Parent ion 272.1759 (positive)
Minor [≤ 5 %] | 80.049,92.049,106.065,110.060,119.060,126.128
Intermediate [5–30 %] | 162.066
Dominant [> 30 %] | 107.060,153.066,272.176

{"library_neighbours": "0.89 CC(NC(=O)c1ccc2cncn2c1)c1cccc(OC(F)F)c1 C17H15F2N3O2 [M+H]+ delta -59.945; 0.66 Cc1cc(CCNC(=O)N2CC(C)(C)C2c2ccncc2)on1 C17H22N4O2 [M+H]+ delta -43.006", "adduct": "[M+H]+", "formula": "C16H21N3O", "smiles": "CC1(C)CCC(NC(=O)c2ccc3cncn3c2)CC1", "instrument": "Orbitrap ID-X", "collision_energy": "stepped or merged NCE 20/45/60"}
